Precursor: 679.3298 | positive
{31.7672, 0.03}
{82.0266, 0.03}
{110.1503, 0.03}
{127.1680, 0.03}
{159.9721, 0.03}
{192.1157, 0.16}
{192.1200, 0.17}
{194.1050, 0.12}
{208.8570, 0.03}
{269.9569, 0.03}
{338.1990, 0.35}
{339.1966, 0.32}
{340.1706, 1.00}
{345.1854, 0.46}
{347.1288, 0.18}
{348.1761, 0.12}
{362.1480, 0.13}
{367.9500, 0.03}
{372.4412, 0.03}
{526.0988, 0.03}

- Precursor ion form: [2M+H]+
- Anyone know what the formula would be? C16H25N3O3S
- What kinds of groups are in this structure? amide; sulfone; pyridine
- Propose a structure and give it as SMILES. CC(C)Nc1ccc(C(=O)NC2CCCCC2S(C)(=O)=O)cn1
- Known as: N-[(1R,2R)-2-methanesulfonylcyclohexyl]-6-[(propan-2-yl)amino]pyridine-3-carboxamide
- Which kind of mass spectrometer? Bruker timsTOF Pro 2
- Collision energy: 40 eV
- Collision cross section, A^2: 255.1
